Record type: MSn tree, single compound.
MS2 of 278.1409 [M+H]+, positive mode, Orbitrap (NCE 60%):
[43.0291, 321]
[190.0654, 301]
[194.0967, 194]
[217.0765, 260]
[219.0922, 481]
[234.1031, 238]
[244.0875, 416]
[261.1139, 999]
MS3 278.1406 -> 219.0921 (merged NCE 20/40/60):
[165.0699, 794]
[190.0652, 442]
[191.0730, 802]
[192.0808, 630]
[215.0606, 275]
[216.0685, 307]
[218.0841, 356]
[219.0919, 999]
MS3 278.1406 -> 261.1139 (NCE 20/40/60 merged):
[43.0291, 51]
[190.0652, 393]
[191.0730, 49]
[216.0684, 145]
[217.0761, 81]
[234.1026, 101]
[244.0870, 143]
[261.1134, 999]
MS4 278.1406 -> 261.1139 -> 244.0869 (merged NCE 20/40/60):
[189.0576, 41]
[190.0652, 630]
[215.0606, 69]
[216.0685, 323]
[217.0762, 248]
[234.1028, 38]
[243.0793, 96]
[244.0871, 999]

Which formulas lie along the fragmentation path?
C16H16N5+ -(CH5N3)-> C15H11N2+
C16H16N5+ -(H3N)-> C16H13N4+ -(H3N)-> C16H10N3+
formula	C16H15N5
name	dapi
smiles	N=C(N)c1ccc2cc(-c3ccc(C(=N)N)cc3)[nH]c2c1
